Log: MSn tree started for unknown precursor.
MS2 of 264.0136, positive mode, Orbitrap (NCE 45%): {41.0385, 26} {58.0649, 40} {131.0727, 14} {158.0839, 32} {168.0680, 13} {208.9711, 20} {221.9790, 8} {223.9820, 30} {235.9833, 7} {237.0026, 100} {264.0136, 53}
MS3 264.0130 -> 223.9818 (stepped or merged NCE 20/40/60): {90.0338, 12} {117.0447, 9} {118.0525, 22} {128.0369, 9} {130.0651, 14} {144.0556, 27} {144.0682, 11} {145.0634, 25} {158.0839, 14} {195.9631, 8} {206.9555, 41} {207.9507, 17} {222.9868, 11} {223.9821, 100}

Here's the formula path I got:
C11H11BrN3+ -(C3H4)-> C8H7BrN3+
{"adduct": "[M+H]+", "formula": "C11H10BrN3", "class": "Organoheterocyclic compounds > Diazanaphthalenes > Benzodiazines", "name": "SMER28", "smiles": "C=CCNc1ncnc2ccc(Br)cc12"}
